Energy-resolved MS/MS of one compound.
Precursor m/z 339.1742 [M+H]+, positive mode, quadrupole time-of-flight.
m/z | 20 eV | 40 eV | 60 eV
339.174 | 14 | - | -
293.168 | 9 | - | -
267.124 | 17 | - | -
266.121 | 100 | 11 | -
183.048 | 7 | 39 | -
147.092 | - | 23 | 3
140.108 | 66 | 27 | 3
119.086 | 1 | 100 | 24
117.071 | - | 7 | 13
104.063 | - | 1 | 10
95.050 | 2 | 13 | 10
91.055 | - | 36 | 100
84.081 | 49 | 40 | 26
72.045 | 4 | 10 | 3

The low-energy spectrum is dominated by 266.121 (C14H20NO2S+), the high-energy spectrum by 91.055 (C7H7+).
FRAGMENTS	266.121 C14H20NO2S+; 183.048 C9H11O2S+; 140.108 C8H14NO+; 119.086 C9H11+; 117.071 C9H9+; 104.063 C8H8+; 95.050 C6H7O+; 91.055 C7H7+
FORMULA	C17H26N2O3S
SMILES	CCNC(=O)C1(NS(=O)(=O)c2ccc(C(C)C)cc2)CCCC1
